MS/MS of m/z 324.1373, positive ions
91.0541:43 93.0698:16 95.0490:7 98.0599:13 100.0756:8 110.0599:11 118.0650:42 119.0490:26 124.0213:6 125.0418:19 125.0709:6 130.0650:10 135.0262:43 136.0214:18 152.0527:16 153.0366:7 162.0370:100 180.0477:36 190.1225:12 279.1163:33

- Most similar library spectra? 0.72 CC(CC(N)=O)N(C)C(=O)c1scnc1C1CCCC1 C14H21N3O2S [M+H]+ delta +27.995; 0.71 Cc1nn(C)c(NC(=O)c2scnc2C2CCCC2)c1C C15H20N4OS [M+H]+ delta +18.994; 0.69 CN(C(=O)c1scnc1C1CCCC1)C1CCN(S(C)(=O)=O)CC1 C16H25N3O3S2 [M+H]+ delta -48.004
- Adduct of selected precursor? [M+H]+
- Candidate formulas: C15H21N3O3S (-1.0 ppm), C9H20F3N3O6 (-1.2 ppm), C10H22ClN7OS (+1.6 ppm), C13H15F2N7O (-1.8 ppm), C9H22N7O2PS (+2.1 ppm); 20 CHNOPSFCl formulas within 5 ppm
- Determine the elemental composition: C15H21N3O3S
- Peak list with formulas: 180.0477 C9H10NOS+; 162.0370 C9H8NS+; 135.0262 C8H7S+
- SMILES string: NC(=O)C1(O)CCN(C(=O)c2scnc2C2CCCC2)CC1
- Which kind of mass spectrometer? Orbitrap ID-X
- Which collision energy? NCE 60%
